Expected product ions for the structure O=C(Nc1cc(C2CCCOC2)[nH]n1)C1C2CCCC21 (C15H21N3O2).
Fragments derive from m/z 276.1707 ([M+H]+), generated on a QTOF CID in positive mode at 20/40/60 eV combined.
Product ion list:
77.039 0.03 = C6H5+, 79.054 0.12 = C6H7+, 81.070 0.18 = C6H9+, 96.056 0.08 = C4H6N3+, 109.065 0.15 = C7H9O+, 122.035 0.04 = C5H4N3O+, 122.072 0.02 = C6H8N3+, 133.075 0.02 = C8H9N2+, 150.103 0.15 = C8H12N3+, 168.114 0.13 = C8H14N3O+, 176.082 0.06 = C9H10N3O+, 178.098 0.03 = C9H12N3O+, 194.093 0.04 = C9H12N3O2+, 212.165 0.02, 258.161 0.14 = C15H20N3O+, 276.171 1.00 = C15H22N3O2+
